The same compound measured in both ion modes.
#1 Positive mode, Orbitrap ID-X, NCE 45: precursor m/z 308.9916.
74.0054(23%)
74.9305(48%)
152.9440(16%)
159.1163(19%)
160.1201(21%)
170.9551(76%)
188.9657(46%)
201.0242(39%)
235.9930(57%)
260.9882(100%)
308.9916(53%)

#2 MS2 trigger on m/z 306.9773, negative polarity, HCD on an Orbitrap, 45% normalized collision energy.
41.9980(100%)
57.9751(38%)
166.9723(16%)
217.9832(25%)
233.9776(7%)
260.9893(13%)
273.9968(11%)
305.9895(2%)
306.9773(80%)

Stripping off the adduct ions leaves 307.9843 from 308.9916 as [M+H]+, 307.9846 from 306.9773 as [M-H]-.
formula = C13H9ClN2OS2
fragments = from the [M+H]+ precursor, 260.9882 C12H6ClN2OS+
smiles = CSc1nc2scc(-c3ccc(Cl)cc3)c2c(=O)[nH]1
